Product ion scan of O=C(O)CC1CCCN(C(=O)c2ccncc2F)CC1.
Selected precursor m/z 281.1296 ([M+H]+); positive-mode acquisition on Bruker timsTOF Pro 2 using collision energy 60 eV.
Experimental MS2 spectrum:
major, 30-100%: 98.0401
moderate, 5-30%: 77.0379; 78.0341; 79.0544; 95.0859; 96.0240; 96.0816
minor, 0-5%: 67.0545
